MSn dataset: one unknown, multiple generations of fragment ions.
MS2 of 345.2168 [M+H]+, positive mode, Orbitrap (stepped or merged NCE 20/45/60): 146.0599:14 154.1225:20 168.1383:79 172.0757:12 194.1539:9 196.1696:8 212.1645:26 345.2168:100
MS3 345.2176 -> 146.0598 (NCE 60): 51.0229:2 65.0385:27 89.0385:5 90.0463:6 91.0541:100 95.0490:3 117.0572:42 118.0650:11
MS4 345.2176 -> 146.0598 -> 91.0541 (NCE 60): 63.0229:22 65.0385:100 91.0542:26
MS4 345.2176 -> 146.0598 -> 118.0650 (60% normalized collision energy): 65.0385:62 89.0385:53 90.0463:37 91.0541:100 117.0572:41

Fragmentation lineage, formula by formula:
C20H29N2O3+ -(C11H21NO2)-> C9H8NO+ -(C2HNO)-> C7H7+
C20H29N2O3+ -(C11H21NO2)-> C9H8NO+ -(CO)-> C8H8N+
1. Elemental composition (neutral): C20H28N2O3
2. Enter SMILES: OC(COc1ccc2cc[nH]c2c1)CN1CCC2(CCOCC2)CC1
